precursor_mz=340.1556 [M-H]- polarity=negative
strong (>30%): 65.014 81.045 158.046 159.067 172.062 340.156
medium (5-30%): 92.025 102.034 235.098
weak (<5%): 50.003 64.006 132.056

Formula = C21H19N5
Fragments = 172.062 C8H6N5-, 159.067 C8H7N4-, 158.046 C7H4N5-, 81.045 C4H5N2-, 65.014 C3HN2-
Rdbe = 15
Smiles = Cc1nccn1-c1cc(NC(c2ccccc2)c2ccccc2)ncn1
Instrument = Orbitrap ID-X
Collision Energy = 45% (normalized)
